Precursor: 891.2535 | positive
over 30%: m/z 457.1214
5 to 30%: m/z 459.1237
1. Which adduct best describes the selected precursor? [2M+Na]+
2. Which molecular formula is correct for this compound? C21H23FN2O5S
3. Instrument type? Bruker timsTOF Pro 2
4. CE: 40 eV
5. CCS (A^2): 287.0
